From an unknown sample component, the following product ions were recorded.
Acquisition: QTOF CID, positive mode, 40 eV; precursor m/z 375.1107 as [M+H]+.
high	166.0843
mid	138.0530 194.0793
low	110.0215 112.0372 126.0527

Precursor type [M+H]+; M(neutral) = 375.1107 - 1.0073 = 374.1034 Da.
Of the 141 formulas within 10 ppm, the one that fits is C15H17F3N4O2S (+2.7 ppm, RDBE 8).
With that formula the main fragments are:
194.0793 C8H11F3NO+, loss of C7H7N3OS
166.0843 C7H11F3N+, loss of C8H7N3O2S
138.0530 C5H7F3N+, loss of C10H11N3O2S
126.0527 C4H7F3N+, loss of C11H11N3O2S
Output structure O=C(NCc1noc(-c2cccs2)n1)C1CCCN(CC(F)(F)F)C1, formula C15H17F3N4O2S.
